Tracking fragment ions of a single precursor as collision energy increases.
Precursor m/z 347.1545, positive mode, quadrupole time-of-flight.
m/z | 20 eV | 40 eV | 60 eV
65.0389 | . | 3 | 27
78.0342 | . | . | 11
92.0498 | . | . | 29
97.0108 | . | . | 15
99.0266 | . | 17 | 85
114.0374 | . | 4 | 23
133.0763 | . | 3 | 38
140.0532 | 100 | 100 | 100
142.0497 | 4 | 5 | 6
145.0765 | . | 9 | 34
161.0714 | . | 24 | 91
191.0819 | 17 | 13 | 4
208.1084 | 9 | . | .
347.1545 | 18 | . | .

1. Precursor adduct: [M+H]+
2. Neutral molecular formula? C17H22N4O2S
3. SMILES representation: Cc1nc(C)c(C(C)NC(=O)c2cccnc2N2CCOCC2)s1
